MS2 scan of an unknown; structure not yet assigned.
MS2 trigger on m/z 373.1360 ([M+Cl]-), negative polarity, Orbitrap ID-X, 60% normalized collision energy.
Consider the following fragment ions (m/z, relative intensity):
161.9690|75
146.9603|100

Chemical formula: C17H26N2O3S. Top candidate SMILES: CC(NC(=O)CN(C1CCCCC1)S(C)(=O)=O)c1ccccc1.
